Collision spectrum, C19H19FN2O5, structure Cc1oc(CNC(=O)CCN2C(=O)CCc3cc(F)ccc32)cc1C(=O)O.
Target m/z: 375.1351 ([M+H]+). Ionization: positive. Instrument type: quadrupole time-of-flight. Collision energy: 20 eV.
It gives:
<peaks>
121.029 : 3 (C7H5O2+)
139.040 : 67
178.067 : 25 (C10H9FNO+)
220.078 : 100 (C12H11FNO2+)
237.104 : 15 (C12H14FN2O2+)
357.126 : 12 (C19H18FN2O4+)
375.135 : 7 (C19H20FN2O5+)
</peaks>
CCS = 193.4
